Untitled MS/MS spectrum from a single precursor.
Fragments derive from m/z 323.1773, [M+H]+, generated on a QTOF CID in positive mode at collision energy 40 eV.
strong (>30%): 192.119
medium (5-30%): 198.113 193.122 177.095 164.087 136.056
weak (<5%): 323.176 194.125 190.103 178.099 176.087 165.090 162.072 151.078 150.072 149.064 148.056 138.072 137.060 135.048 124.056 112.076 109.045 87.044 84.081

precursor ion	C17H24FN2O3+
fragments	198.113 C10H16NO3+; 192.119 C12H15FN+; 177.095 C11H12FN+; 164.087 C10H11FN+; 136.056 C8H7FN+
diagnostic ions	84.081 = tetrahydropyridinium (piperidine type)
formula	C17H23FN2O3
rdbe	7
groups	amide; aniline nitrogen; benzene ring; piperidine; aryl fluoride
smiles	Cc1cc(F)ccc1N1CCCC(NC(=O)C2COCCO2)C1
